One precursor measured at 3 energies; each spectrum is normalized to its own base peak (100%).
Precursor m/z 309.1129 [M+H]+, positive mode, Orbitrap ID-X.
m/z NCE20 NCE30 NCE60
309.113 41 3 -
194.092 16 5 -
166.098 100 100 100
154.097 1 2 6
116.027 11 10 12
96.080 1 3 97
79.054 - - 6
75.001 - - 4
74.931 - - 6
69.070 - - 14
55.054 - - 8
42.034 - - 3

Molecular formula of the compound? C12H16N6O2S. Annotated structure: Cc1nnc(NC(=O)Cn2nc3n(c2=O)CCCCC3)s1.
